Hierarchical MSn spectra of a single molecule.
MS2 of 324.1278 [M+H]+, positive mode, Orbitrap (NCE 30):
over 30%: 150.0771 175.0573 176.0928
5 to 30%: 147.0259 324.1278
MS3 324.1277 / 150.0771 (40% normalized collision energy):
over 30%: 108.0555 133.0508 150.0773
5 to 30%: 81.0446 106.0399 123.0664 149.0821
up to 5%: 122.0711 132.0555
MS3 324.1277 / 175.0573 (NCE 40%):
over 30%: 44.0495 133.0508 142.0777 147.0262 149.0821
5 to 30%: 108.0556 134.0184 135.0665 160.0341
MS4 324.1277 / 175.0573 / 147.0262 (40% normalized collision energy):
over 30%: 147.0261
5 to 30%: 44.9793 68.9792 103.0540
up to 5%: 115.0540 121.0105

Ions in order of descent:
C17H18N5S+, minus C11H10S gives C6H8N5+
C17H18N5S+, minus C6H7N5 gives C11H11S+, minus C2H4 gives C9H7S+
Elemental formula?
C17H17N5S
Q: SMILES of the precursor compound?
CC(Cc1csc2ccccc12)Nc1ncnc2c1ncn2C
